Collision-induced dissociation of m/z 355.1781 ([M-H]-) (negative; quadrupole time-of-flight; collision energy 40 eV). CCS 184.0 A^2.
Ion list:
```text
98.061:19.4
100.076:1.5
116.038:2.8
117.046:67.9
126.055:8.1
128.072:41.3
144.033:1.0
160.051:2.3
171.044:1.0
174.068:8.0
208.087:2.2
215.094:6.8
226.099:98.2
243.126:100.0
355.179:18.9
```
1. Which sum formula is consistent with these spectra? C19H24N4O3
2. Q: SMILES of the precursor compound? C1N(C(=O)c2cc3cccnc3[nH]2)CCC1(C)NC(=O)CC1CCOC1
